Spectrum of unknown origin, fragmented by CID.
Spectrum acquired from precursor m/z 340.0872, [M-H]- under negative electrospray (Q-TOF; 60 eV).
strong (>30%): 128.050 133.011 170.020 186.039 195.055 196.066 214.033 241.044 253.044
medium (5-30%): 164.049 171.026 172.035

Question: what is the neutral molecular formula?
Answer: C16H15N5O2S
Question: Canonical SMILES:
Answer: Cc1sc(NC(=O)c2cnnn2C)c(C(N)=O)c1-c1ccccc1
